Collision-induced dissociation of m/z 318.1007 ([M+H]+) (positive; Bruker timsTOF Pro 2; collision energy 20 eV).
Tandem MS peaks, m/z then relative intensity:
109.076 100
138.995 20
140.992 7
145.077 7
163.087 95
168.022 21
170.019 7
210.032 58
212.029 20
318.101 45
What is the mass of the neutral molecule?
317.0931
Which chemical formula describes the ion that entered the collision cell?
C16H17ClN3O2+
Can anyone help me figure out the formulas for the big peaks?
210.032 C10H9ClNO2+; 163.087 C9H11N2O+; 109.076 C6H9N2+
Label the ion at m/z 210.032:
C10H9ClNO2+
Fragment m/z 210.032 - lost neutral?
C6H8N2
Proposed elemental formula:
C16H16ClN3O2
Anyone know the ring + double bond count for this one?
10
Present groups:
amide; benzene ring; pyridine; aryl chloride
Give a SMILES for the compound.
Cc1ccc(NC(=O)CCNC(=O)c2ccccc2Cl)nc1
State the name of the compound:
3-[(2-chlorophenyl)formamido]-N-(5-methylpyridin-2-yl)propanamide
